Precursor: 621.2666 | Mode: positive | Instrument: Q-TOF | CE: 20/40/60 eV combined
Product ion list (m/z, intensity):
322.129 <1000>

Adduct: [2M+Na]+
Formula: C15H17N5O2
